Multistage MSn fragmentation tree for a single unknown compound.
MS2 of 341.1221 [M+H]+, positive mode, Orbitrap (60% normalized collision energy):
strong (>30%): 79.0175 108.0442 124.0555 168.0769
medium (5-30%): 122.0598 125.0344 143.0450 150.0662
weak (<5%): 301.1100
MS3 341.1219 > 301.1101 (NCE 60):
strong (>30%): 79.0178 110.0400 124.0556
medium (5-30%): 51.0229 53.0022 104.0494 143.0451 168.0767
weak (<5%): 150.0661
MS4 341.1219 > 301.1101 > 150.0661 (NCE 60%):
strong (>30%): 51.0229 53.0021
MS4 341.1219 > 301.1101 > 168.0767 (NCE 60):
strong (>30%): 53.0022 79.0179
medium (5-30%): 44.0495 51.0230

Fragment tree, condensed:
C15H16F3N4O2+ -(F2H2)-> C15H14FN4O2+ -(C8H6FNO)-> C7H8N3O+
1. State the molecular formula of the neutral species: C15H15F3N4O2
2. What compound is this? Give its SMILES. c1(=O)ccc(CCC(=O)N2CCn3nc(C(F)(F)F)cc3C2)c[nH]1
